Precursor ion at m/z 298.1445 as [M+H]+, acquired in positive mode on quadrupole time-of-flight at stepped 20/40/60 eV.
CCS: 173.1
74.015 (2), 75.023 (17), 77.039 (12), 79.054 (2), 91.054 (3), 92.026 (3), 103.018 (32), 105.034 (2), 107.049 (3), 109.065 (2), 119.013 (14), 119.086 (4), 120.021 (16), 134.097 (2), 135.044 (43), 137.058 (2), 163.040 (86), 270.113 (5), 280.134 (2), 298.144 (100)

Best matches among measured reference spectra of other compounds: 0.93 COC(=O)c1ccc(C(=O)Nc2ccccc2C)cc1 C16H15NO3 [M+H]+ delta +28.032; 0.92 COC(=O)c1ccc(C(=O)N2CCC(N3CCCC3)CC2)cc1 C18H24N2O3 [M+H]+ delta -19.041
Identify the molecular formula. C18H19NO3
Characteristic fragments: 91.054 = benzyl/tropylium, 77.039 = phenyl
Index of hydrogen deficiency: 10
Give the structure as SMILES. CCc1cccc(C)c1NC(=O)c1ccc(C(=O)OC)cc1
